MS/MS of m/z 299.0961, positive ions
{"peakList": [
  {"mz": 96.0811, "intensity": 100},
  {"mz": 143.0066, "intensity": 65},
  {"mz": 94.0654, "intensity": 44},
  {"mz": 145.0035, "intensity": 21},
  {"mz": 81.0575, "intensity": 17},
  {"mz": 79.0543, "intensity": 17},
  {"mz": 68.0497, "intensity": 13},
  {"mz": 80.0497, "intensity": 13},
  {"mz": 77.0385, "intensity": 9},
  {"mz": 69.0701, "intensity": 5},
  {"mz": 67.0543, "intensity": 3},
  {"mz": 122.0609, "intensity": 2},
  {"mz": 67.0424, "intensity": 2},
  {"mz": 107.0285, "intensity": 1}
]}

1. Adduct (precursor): [M+H]+
2. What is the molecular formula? C14H16ClFN2O2
3. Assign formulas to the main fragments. 143.0066 C7H5ClF+, 96.0811 C6H10N+, 94.0654 C6H8N+, 81.0575 C5H7N+, 80.0497 C5H6N+, 79.0543 C6H7+, 77.0385 C6H5+, 68.0497 C4H6N+
4. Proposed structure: c1(Cl)ccc(CNC(=O)N2CC(O)C3(CC3)C2)c(F)c1
5. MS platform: Bruker timsTOF Pro 2
6. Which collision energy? 40 eV
7. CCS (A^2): 168.8
